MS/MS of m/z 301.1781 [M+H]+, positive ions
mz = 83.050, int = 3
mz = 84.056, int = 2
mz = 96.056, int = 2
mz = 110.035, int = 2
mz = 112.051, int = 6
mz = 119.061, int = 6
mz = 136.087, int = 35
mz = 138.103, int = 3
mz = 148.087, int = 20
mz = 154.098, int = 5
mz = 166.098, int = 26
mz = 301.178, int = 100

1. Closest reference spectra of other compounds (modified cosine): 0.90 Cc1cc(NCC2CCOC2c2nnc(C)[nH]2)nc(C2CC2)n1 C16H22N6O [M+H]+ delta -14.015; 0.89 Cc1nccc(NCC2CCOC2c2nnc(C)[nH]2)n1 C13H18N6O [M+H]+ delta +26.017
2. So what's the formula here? C15H20N6O
3. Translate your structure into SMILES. Cc1nnc(C2OCCC2CNc2ccnc(C3CC3)n2)[nH]1
4. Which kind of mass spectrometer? Bruker timsTOF Pro 2
5. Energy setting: 20/40/60 eV combined
6. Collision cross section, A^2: 174.8
